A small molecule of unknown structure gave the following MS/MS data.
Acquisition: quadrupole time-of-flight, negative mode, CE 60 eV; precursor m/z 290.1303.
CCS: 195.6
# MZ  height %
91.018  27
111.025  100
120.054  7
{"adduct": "[M-H]-", "precursor_ion": "C15H17FN3O2-", "formula": "C15H18FN3O2", "smiles": "[nH]1nc(CC)cc1C(=O)NC(C)COc1ccc(F)cc1", "name": "3-ethyl-N-[1-(4-fluorophenoxy)propan-2-yl]-1H-pyrazole-5-carboxamide"}
